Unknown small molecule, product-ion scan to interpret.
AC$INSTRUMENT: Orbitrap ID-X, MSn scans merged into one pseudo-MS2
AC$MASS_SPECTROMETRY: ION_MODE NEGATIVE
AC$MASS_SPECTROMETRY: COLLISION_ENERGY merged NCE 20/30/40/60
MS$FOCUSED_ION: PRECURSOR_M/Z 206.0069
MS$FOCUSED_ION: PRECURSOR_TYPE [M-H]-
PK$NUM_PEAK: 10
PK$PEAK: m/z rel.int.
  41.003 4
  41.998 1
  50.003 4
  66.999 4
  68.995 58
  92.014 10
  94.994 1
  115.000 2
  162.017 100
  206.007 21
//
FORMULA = C7H4F3NO3
SMILES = O=C(O)c1ccc(C(F)(F)F)[nH]c1=O
